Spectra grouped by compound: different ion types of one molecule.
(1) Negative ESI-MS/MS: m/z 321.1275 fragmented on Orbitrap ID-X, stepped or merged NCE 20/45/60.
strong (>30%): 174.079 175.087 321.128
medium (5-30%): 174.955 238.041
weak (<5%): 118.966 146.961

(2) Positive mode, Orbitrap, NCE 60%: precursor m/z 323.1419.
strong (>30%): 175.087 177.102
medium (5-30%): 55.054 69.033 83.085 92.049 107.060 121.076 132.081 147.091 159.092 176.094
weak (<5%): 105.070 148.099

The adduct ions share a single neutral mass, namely 322.1348 from 321.1275 as [M-H]-, 322.1346 from 323.1419 as [M+H]+.
- From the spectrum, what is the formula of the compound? C16H22N2O3S
- Major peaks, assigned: from the [M-H]- precursor, 238.041 C10H10N2O3S-; 175.087 C10H11N2O-; 174.079 C10H10N2O-
- Identity: N-[4-(2-oxopyrrolidin-1-yl)phenyl]cyclohexanesulfonamide
- Structure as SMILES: O=C1CCCN1c1ccc(NS(=O)(=O)C2CCCCC2)cc1
